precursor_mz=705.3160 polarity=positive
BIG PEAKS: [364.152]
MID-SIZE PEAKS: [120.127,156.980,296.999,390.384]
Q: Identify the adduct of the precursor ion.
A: [2M+Na]+
Q: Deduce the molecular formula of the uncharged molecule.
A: C20H23NO4
Q: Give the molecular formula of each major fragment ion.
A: 364.152 C20H23NNaO4+
Q: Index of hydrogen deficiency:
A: 10
Q: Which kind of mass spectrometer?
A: Bruker timsTOF Pro 2
Q: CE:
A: 20 eV
Q: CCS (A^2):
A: 238.7
